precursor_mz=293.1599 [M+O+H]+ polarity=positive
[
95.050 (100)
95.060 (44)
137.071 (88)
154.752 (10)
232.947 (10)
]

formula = C14H20N4O2
fragments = 137.071 C7H9N2O+; 95.060 C5H7N2+; 95.050 C6H7O+
rdbe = 7
name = 4-[(3S,4S)-4-methoxy-1-[(5-methylfuran-2-yl)methyl]pyrrolidin-3-yl]-1-methyl-1H-1,2,3-triazole
smiles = COC1CN(Cc2ccc(C)o2)CC1c1cn(C)nn1
instrument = Bruker timsTOF Pro 2
collision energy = 40 eV
